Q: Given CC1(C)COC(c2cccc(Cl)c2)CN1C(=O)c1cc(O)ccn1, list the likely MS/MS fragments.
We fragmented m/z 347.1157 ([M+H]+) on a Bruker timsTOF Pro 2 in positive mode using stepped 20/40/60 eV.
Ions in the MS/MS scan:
275.0591 | 100% C14H12ClN2O2+; 94.0293 | 82% C5H4NO+; 257.0485 | 19% C14H10ClN2O+; 122.0243 | 15% C6H4NO2+; 347.1164 | 9% C18H20ClN2O3+; 137.0158 | 7% C8H6Cl+; 102.0470 | 4% C8H6+; 112.0400 | 4% C5H6NO2+
Ion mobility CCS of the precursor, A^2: 174.4
